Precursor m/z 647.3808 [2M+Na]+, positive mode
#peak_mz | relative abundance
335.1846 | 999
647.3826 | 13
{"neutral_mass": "312.1950", "formula": "C18H24N4O", "fragments": "335.1846 C18H24N4NaO+", "instrument": "Bruker timsTOF Pro 2", "collision_energy": "20/40/60 eV combined", "ccs": "250.8"}
